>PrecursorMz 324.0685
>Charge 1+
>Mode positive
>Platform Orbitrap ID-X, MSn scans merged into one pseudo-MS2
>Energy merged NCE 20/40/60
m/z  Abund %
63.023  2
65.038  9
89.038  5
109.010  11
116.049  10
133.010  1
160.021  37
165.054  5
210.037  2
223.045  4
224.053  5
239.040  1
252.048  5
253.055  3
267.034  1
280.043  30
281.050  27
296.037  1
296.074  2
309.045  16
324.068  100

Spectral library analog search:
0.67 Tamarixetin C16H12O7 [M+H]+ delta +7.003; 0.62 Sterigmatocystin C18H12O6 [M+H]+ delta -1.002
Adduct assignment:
[M+H]+
exact_mass_neutral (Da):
323.0616
Candidate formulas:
C18H13NO3S (-1.2 ppm), C12H16Cl2FN3O2 (+2.7 ppm), C8H9ClF3N9 (-2.9 ppm), C10H12ClF2N5O3 (+4.8 ppm); 38 CHNOPSFCl formulas within 5 ppm
Neutral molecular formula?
C18H13NO3S
Major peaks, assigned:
309.045 C17H11NO3S+, 281.050 C16H11NO2S+, 280.043 C16H10NO2S+
RDBE:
13
Assign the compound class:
Benzopyrans / 1-benzopyrans
SMILES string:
c12ccccc1sc(-c1coc3cc(O)c(CC)cc3c1=O)n2
